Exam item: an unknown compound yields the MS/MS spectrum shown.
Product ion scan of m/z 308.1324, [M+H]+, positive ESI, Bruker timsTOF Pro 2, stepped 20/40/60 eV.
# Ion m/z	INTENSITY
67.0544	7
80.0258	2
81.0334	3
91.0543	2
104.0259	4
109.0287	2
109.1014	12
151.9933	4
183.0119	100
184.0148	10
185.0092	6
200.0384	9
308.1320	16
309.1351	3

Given [M+H]+, one obtains M = 308.1324 - 1.0073 = 307.1251 Da.
Mass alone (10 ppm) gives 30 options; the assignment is C16H21NO3S, error +3.0 ppm, RDBE 7.
Fragment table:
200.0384 C8H10NO3S+, loss of C8H12
183.0119 C8H7O3S+, loss of C8H15N
109.1014 C8H13+, loss of C8H9NO3S
104.0259 C7H4O+, loss of C9H18NO2S
67.0544 C5H7+, loss of C11H15NO3S
The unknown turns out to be N-[2-(cyclohex-1-en-1-yl)ethyl]-2-methanesulfonylbenzamide; its formula is C16H21NO3S and its SMILES is C1C=C(CCNC(=O)c2ccccc2S(C)(=O)=O)CCC1.
